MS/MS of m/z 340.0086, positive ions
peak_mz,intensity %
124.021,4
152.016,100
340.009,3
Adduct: [M+H]+
Neutral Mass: 339.0000
Formula: C14H11Cl2N3OS
Groups: amide, thioether, benzene ring, pyridine, aryl chloride
Smiles: O=C(CSc1ccccn1)NN=Cc1ccc(Cl)c(Cl)c1
Instrument: Orbitrap ID-X
Collision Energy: NCE 20
